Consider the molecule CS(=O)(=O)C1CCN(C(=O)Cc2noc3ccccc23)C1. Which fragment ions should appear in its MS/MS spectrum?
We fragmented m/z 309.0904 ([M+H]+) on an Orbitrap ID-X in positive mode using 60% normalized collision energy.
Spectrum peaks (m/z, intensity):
70.0649 76, 71.0727 17, 95.0489 42, 104.0492 31, 105.0333 12, 130.0399 8, 132.0443 7, 150.0562 100
